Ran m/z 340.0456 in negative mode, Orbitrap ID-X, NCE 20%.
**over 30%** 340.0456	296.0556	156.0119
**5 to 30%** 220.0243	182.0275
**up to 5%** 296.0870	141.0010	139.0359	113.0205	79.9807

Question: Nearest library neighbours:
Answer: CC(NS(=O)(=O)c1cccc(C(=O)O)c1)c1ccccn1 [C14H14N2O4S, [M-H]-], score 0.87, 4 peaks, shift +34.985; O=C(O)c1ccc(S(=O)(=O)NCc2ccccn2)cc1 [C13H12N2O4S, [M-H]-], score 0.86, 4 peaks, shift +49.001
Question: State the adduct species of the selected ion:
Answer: [M-H]-
Question: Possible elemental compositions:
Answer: C15H13F2NO4S (-1.3 ppm), C12H20ClNO4S2 (+1.9 ppm), C13H16ClN5S2 (-2.0 ppm); 53 CHNOPSFCl formulas within 5 ppm
Question: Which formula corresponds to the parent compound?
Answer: C15H13F2NO4S
Question: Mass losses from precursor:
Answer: CO2 (carbon dioxide) to 296.0556
Question: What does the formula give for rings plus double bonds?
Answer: 9
Question: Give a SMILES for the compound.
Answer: N(C(C)c1cc(F)ccc1F)S(=O)(=O)c1cccc(C(=O)O)c1
